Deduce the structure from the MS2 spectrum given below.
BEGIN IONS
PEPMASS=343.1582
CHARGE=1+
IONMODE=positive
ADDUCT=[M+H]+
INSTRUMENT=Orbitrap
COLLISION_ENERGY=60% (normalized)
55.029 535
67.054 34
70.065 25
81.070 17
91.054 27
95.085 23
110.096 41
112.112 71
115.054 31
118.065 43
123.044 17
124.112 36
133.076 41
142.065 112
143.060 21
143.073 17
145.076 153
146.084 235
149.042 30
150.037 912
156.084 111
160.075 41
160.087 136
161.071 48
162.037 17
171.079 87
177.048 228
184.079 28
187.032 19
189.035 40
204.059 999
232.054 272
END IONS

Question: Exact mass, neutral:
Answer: 342.1514
Question: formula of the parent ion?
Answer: C18H23N4OS+
Question: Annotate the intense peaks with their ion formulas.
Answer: 232.054 C11H10N3OS+; 204.059 C10H10N3S+; 160.087 C9H10N3+; 156.084 C8H14NS+; 150.037 C8H8NS+; 118.065 C8H8N+; 112.112 C7H14N+; 110.096 C7H12N+
Question: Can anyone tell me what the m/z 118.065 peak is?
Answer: C8H8N+
Question: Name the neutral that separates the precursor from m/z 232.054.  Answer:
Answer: C7H13N
Question: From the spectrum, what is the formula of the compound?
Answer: C18H22N4OS
Question: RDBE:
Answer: 10
Question: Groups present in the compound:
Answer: amide; thioether; benzene ring; pyrrolidine
Question: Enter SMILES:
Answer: Cc1ccc(-n2cnnc2SCC(=O)N2CCC(C3CC3)C2)cc1
